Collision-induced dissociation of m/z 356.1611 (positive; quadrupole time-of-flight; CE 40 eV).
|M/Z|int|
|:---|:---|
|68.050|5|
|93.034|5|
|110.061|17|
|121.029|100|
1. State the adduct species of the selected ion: [M+H]+
2. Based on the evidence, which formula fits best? C19H21N3O4
3. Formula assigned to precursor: C19H22N3O4+
4. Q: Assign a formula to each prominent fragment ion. 121.029 C7H5O2+; 110.061 C6H8NO+; 93.034 C6H5O+; 68.050 C4H6N+
5. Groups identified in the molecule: amide, benzene ring
6. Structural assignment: c1cc(OCc2c(C)noc2C)ccc1C(=O)N(C)Cc1cc(C)on1
